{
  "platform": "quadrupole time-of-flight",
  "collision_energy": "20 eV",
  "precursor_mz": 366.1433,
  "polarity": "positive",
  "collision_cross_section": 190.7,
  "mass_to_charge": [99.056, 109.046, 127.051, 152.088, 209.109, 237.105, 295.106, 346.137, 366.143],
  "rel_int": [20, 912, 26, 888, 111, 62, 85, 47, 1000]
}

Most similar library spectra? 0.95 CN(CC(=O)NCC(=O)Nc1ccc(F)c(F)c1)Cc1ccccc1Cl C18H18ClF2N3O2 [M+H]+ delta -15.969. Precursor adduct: [M+H]+. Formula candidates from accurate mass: C12H23N5O6S (-2.4 ppm), C18H18F3N3O2 (+2.5 ppm), C14H24ClF4NO3 (-5.6 ppm), C11H15F4N9O (+6.7 ppm), C13H21F2N5O3S (+7.4 ppm); 90 CHNOPSFCl formulas within 10 ppm. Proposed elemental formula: C18H18F3N3O2. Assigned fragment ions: 346.137 C18H18F2N3O2+, 237.105 C12H14FN2O2+. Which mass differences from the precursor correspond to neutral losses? FH (hydrogen fluoride) to 346.137. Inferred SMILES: CN(CC(=O)NCC(=O)Nc1ccc(F)c(F)c1)Cc1ccc(F)cc1.
